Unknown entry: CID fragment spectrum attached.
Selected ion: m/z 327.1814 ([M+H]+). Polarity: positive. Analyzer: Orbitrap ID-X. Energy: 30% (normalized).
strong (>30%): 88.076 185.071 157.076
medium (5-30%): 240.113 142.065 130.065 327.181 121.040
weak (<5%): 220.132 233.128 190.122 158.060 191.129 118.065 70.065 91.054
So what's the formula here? C18H22N4O2
What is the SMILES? CCc1nc(C#N)c(NCC(c2ccccc2)N2CCOCC2)o1
